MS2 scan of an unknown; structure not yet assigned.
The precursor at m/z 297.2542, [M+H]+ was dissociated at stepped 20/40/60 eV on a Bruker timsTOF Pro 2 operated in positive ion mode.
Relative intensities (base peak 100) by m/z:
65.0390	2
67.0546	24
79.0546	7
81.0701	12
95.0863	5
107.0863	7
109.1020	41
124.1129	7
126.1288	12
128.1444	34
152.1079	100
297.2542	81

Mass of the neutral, [M+H]+ basis: 297.2542 - 1.0073 = 296.2469 Da
The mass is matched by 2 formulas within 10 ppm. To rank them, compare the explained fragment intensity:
C17H32N2O2 +1.8 ppm, 100%
C10H29FN8O +7.0 ppm, 14%
C17H32N2O2 was retained as the molecular formula: +1.8 ppm, RDBE 3, best fragment agreement.
Fragment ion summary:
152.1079 C9H14NO+, loss of C8H19NO
128.1444 C8H18N+, loss of C9H15NO2
126.1288 C8H16N+, loss of C9H17NO2
124.1129 C8H14N+, loss of C9H19NO2
109.1020 C8H13+, loss of C9H20N2O2
107.0863 C8H11+, loss of C9H22N2O2
81.0701 C6H9+, loss of C11H24N2O2
79.0546 C6H7+, loss of C11H26N2O2
67.0546 C5H7+, loss of C12H26N2O2
Annotation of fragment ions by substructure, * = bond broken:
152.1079 *C(=O)N1CCC2CCCCC21
128.1444 *CCC(CN*)CC(C)C
126.1288 *N1CCC2CCCCC21
124.1129 *N1CCC2CCCCC21
In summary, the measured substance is N(CC(CCO)CC(C)C)C(=O)N1CCC2CCCCC21, of composition C17H32N2O2.
